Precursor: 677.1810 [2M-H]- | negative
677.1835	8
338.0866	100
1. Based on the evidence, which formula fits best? C14H12F3N5O2
2. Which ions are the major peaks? 338.0866 C14H11F3N5O2-
3. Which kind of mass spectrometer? Bruker timsTOF Pro 2
4. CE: 20 eV
5. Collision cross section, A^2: 234.1
